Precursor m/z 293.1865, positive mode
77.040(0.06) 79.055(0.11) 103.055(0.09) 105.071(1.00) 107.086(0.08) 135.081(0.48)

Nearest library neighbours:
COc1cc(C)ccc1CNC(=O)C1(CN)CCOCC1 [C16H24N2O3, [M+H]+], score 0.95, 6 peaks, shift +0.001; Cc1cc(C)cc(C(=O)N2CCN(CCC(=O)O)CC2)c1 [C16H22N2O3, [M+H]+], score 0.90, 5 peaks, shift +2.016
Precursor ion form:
[M+H]+
What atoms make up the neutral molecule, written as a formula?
C16H24N2O3
Major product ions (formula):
135.081 C9H11O+, 107.086 C8H11+, 105.071 C8H9+, 103.055 C8H7+, 79.055 C6H7+, 77.040 C6H5+
Notable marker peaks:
77.040 = phenyl
Structural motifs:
amide, methoxy, tertiary amine, benzene ring, pyrrolidine
Connectivity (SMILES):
COCC1(C(N)=O)CCCN1Cc1cc(C)ccc1OC
Instrument:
Bruker timsTOF Pro 2
Which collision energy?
40 eV
Collision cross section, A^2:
166.8
